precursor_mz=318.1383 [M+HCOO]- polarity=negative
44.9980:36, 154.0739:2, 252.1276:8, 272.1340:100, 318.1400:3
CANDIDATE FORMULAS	C11H17F2N5O (-0.1 ppm), C13H21ClFN3 (-2.6 ppm), C8H18F3N5O2 (-4.3 ppm); 6 CHNOPSFCl formulas within 5 ppm
FORMULA	C11H17F2N5O
GROUPS	urea
SMILES	Cn1nncc1CNC(=O)NC1CCC(F)(F)CC1
INSTRUMENT	Orbitrap ID-X
COLLISION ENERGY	20% (normalized)
